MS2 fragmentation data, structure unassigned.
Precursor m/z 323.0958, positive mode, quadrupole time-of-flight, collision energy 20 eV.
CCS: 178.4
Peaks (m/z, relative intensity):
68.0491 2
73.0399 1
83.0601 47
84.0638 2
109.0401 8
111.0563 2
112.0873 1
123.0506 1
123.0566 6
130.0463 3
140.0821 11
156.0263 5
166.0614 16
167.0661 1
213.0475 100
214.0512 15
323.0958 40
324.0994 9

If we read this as [M+H]+, the neutral should be 323.0958 - 1.0073 = 322.0885 Da.
Formula: C14H12F2N4O3, +2.4 ppm, RDBE 10 (one of 70 candidates at 10 ppm).
Interpretation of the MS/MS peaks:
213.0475 C9H7F2N2O2+, loss of C5H6N2O
166.0614 C7H8N3O2+, loss of C7H5F2NO
156.0263 C7H4F2NO+, loss of C7H9N3O2
140.0821 C6H10N3O+, loss of C8H3F2NO2
109.0401 C5H5N2O+, loss of C9H8F2N2O2
83.0601 C4H7N2+, loss of C10H6F2N2O3
Everything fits O=C(NCc1nc(C2CC2)no1)C(=O)Nc1cc(F)cc(F)c1, a C14H12F2N4O3 molecule.
